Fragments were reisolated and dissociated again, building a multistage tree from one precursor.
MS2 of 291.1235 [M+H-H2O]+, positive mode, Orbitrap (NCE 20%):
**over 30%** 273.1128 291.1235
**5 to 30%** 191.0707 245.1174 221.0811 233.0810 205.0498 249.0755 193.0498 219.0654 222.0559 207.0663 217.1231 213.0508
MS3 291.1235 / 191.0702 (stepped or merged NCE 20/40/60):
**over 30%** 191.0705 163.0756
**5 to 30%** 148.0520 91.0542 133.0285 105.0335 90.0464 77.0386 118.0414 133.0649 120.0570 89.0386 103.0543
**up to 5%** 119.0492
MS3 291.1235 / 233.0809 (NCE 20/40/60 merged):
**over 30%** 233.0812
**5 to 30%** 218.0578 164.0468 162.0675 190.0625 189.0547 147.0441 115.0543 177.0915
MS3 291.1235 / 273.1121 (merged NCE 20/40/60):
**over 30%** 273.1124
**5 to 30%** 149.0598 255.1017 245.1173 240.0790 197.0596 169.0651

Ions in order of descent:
C16H19O5+, minus C5H8O2 gives C11H11O3+
C16H19O5+, minus C3H6O gives C13H13O4+
C16H19O5+, minus H2O gives C16H17O4+
- Elemental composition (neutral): C16H20O6
- Tentative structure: COc1cc(OC)c2c(=O)oc(CC(O)CC(C)O)cc2c1
